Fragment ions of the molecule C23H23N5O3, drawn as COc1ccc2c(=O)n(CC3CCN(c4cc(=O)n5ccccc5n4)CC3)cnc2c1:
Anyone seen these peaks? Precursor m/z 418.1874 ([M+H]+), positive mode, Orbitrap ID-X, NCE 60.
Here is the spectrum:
Peak: 98.096 / 100; Peak: 145.039 / 30; Peak: 242.129 / 24; Peak: 96.044 / 9; Peak: 110.060 / 7; Peak: 109.052 / 5; Peak: 96.080 / 5; Peak: 121.039 / 4; Peak: 162.055 / 4; Peak: 177.066 / 4; Peak: 174.066 / 4; Peak: 150.054 / 3; Peak: 138.091 / 3; Peak: 78.033 / 2
